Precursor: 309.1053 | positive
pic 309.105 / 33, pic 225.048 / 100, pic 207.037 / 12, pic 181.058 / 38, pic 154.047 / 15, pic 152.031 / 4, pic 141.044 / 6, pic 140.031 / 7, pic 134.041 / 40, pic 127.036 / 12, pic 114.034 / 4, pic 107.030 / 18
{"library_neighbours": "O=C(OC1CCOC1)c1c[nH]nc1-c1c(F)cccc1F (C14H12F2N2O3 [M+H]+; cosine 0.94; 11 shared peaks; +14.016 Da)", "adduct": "[M+H]+", "formula": "C15H14F2N2O3", "fragments": "225.048 C10H7F2N2O2+, 207.037 C10H5F2N2O+, 181.058 C9H7F2N2+", "rdbe": "9", "groups": "ester, benzene ring, pyrazole, aryl fluoride", "smiles": "O=C(OC1CCOCC1)c1c[nH]nc1-c1c(F)cccc1F", "instrument": "Bruker timsTOF Pro 2", "collision_energy": "20/40/60 eV combined", "ccs": "172.1"}
